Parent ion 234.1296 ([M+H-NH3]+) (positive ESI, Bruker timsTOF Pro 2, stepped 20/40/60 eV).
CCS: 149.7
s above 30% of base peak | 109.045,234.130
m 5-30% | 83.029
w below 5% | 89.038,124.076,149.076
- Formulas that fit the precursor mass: C14H19FN2O (+2.9 ppm), C12H24FO2P (-3.7 ppm), C7H16F2N8 (+9.1 ppm); 8 CHNOPSFCl formulas within 10 ppm
- State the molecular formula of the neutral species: C14H19FN2O
- Identify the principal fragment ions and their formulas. 149.076 C10H10F+, 109.045 C7H6F+
- Elucidated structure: NCCCC(=O)N(Cc1cccc(F)c1)C1CC1
